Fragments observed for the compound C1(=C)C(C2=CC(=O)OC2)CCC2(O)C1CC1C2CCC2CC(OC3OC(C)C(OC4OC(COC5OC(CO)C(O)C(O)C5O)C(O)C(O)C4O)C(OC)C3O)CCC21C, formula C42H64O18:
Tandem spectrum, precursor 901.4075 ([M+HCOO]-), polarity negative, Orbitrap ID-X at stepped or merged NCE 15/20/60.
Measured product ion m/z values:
**strong** 59.0135 [C2H3O2-],71.0135 [C3H3O2-],85.0291 [C4H5O2-],101.0241 [C4H5O3-],161.0452 [C6H9O5-],179.0560 [C6H11O6-],323.0962 [C12H19O10-]
**medium** 89.0241 [C3H5O3-]
